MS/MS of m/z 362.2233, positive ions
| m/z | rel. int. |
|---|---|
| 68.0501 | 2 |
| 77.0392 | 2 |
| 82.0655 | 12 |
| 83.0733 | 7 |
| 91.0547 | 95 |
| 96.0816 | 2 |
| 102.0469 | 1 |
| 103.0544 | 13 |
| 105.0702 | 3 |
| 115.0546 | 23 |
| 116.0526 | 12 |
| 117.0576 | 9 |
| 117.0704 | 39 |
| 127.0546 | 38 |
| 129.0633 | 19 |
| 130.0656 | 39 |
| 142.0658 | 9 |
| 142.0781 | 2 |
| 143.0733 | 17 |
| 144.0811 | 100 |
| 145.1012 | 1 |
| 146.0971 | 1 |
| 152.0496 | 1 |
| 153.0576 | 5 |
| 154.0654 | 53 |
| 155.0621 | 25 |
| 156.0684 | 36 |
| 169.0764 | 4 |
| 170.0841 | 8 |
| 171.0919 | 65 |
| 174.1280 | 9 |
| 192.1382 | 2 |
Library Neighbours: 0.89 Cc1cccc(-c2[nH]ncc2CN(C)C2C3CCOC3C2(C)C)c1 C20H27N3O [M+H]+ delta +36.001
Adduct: [M+H]+
Neutral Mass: 361.2154
Candidate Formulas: C10H26F3N9O2 (-0.4 ppm), C23H27N3O (+1.7 ppm), C13H28FN9S (-3.4 ppm), C18H27F4N3 (+5.3 ppm); 27 CHNOPSFCl formulas within 10 ppm
Formula: C23H27N3O
Precursor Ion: C23H28N3O+
Name: (1-{[5-(3-methylphenyl)-1H-pyrazol-4-yl]methyl}-3-phenylpiperidin-3-yl)methanol
Smiles: c1ccc(-c2[nH]ncc2CN2CCCC(CO)(c3ccccc3)C2)cc1C
Instrument: Bruker timsTOF Pro 2
Collision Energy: 60 eV
Ccs: 185.8
